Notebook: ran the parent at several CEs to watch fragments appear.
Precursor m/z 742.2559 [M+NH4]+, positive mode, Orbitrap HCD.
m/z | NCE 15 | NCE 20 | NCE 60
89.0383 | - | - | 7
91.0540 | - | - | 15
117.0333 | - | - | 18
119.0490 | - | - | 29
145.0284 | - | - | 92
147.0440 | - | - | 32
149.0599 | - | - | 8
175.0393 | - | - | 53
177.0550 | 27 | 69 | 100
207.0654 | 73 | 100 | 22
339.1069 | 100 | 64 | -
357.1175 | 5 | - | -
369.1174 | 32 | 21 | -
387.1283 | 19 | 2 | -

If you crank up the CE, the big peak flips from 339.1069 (C16H19O8+) to 177.0550 (C10H9O3+).
1. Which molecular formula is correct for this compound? C33H40O18
2. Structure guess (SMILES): COc1cc(C=CC(=O)OC2C(OC(=O)C=Cc3cc(OC)c(O)c(OC)c3)OC(COC3OC(CO)C(O)C(O)C3O)C(O)C2O)ccc1O
3. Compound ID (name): 1-Sinapoyl-2-feruloylgentiobiose
